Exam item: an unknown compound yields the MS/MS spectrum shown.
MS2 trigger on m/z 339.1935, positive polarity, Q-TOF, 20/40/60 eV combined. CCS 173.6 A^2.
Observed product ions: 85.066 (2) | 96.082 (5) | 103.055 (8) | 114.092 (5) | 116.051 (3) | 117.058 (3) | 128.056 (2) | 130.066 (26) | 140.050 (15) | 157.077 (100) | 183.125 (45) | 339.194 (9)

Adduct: [M+H]+
Formula: C18H22N6O
Smiles: OC1(Cn2ccnn2)CCCN(Cc2c[nH]nc2-c2ccccc2)C1
